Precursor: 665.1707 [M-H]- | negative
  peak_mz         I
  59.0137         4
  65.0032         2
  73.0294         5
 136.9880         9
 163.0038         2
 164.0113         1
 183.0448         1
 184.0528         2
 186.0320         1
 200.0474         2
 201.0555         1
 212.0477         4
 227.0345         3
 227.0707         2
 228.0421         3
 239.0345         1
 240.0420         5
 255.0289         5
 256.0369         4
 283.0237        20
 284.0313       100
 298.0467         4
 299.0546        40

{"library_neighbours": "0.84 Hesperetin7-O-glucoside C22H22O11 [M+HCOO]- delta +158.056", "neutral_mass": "666.1796", "formula": "C30H34O17", "diagnostic_ions": "59.0137 = acetate or sugar cross-ring ion", "class": "Phenylpropanoids and polyketides > Flavonoids > Flavonoid glycosides", "smiles": "COc1ccc(-c2cc(=O)c3c(O)cc(OC4OC(CO)C(O)C(O)C4OC4OC(COC(C)=O)C(O)C(O)C4O)c(O)c3o2)cc1", "name": "7-[2-O-(6-O-Acetyl-beta-D-allopyranosyl)-beta-D-glucopyranosyloxy]-5,8-dihydroxy-4'-methoxyflavone", "reported_from": "Stachys recta, Stachys palaestina, Stachys germanica and others", "instrument": "Orbitrap ID-X", "collision_energy": "60% (normalized)"}
